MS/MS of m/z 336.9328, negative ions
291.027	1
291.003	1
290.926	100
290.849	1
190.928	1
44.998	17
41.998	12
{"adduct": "[M+HCOO]-", "formula": "C7H5IN2O3", "neutral_losses": "CH2O2 (formic acid from the adduct) to 290.926", "smiles": "NC(=O)c1ccc(I)c([N+](=O)[O-])c1", "name": "4-Iodo-3-nitrobenzamide", "instrument": "Orbitrap ID-X", "collision_energy": "NCE 15%"}
